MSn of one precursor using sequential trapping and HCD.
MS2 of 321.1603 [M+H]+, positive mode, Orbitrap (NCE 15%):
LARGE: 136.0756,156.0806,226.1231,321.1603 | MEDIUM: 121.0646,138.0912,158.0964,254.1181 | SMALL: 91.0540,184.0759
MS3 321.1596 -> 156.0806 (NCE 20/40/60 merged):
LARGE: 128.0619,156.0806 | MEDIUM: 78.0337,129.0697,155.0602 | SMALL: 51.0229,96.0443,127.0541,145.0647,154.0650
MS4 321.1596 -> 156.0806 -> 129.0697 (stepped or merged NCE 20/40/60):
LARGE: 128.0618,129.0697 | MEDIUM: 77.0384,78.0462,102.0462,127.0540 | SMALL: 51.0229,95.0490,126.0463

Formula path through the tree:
C20H21N2O2+ -(C9H11NO2)-> C11H10N+ -(CHN)-> C10H9+
FORMULA	C20H20N2O2
SMILES	O=C(NCCc1ccc(O)cc1)C(c1ccccc1)n1cccc1
